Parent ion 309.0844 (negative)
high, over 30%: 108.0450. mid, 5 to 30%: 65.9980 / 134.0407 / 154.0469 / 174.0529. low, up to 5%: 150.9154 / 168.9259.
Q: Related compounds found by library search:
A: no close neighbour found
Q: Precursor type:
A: [M-H]-
Q: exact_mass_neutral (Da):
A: 310.0929
Q: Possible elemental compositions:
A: C8H10F4N8O (+1.0 ppm), C15H13F3N2O2 (-4.0 ppm), C6H15F4N6O2P (-4.3 ppm); 30 CHNOPSFCl formulas within 5 ppm
Q: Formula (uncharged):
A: C15H13F3N2O2
Q: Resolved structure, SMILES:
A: Cc1cc(NC(=O)C(C#N)=C(O)C2CC2)ccc1C(F)(F)F
Q: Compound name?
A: Laflunimus
Q: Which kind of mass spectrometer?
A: Orbitrap ID-X
Q: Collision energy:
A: 45% (normalized)
